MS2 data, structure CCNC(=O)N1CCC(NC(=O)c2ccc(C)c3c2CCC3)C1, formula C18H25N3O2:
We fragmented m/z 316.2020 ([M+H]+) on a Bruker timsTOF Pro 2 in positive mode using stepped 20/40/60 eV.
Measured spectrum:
91.0549:19[C7H7+] 115.0548:5[C9H7+] 116.0624:12[C9H8+] 129.0704:5[C10H9+] 131.0861:27[C10H11+] 159.0816:100[C11H11O+] 245.1655:7[C15H21N2O+] 271.1451:22[C16H19N2O2+] 316.2028:6[C18H26N3O2+]
CCS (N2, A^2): 181.8
